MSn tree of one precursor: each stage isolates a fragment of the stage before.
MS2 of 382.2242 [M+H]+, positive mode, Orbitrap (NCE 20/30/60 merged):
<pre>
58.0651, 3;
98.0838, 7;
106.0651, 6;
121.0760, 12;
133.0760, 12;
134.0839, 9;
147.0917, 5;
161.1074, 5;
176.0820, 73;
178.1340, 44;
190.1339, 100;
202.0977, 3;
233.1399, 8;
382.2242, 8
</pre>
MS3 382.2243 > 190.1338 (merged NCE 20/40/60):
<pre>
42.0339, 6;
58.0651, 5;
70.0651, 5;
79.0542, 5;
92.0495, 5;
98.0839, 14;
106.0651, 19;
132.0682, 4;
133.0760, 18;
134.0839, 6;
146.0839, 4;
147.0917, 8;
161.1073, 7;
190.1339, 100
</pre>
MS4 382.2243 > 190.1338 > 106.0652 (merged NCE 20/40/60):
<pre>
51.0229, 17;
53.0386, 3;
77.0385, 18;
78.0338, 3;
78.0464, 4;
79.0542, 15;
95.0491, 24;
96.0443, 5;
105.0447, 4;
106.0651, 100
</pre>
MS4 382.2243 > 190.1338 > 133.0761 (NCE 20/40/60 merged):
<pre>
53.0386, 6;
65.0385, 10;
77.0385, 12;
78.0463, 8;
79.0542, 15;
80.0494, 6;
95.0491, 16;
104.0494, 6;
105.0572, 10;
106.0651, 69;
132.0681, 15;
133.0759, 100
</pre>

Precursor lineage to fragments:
C21H28N5O2+ -(C10H12N2O2)-> C11H16N3+ -(C4H8N2)-> C7H8N+
C21H28N5O2+ -(C10H12N2O2)-> C11H16N3+ -(C3H7N)-> C8H9N2+
1. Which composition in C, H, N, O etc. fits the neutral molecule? C21H27N5O2
2. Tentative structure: CN1CCN(c2ccc(CNC(=O)NC3c4ccccc4CC3O)cn2)CC1
